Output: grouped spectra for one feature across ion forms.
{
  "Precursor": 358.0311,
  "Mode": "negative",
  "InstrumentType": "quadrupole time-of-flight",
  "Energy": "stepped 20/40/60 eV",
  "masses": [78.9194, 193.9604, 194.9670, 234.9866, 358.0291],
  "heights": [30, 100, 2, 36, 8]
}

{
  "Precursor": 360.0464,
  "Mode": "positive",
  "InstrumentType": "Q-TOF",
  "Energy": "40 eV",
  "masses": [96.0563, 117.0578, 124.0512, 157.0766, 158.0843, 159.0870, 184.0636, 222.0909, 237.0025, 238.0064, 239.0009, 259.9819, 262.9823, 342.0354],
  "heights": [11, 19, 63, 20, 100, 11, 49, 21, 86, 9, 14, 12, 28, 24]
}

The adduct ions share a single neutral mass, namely 359.0384 from 358.0311 as [M-H]-; 359.0391 from 360.0464 as [M+H]+.
FORMULA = C15H14BrN5O
FRAGMENTS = from the [M-H]- precursor, 234.9866 C10H8BrN2-, 78.9194 Br-
SMILES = Cc1cc(C(=O)Nc2ccn(C)n2)nn1-c1ccc(Br)cc1
NAME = 1-(4-bromophenyl)-5-methyl-N-(1-methyl-1H-pyrazol-3-yl)-1H-pyrazole-3-carboxamide
